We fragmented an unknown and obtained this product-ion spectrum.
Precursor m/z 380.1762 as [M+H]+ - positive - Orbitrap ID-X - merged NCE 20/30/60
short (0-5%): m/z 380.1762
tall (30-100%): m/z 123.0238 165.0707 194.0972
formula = C22H22FN3O2
smiles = O=C(CCCN1CC=C(n2c(=O)[nH]c3ccccc32)CC1)c1ccc(F)cc1
name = droperidol
